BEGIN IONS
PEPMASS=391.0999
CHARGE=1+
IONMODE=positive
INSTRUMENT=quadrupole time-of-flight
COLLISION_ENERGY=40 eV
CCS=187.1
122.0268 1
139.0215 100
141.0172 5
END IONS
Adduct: [M+H]+
Formula: C15H22N2O6S2
Precursor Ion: C15H23N2O6S2+
Fragments: 139.0215 C7H7OS+
Smiles: Cc1cc(C(=O)N2CCOC(CN(CC(=O)O)S(C)(=O)=O)C2)sc1C
Name: 2-(N-{[4-(4,5-dimethylthiophene-2-carbonyl)morpholin-2-yl]methyl}methanesulfonamido)acetic acid
